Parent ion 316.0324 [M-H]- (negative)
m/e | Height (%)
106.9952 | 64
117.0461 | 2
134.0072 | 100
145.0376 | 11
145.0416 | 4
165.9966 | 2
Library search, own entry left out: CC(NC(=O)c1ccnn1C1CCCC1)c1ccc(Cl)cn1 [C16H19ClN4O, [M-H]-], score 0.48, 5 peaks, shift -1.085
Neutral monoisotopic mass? 317.0390
From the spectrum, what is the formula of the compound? C15H12ClN3OS
Proposed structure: CC(NC(=O)c1ccc2ncsc2c1)c1ccc(Cl)cn1
What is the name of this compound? N-[(1R)-1-(5-chloropyridin-2-yl)ethyl]-1,3-benzothiazole-6-carboxamide
MS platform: Bruker timsTOF Pro 2
Energy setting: 60 eV
CCS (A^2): 176.1
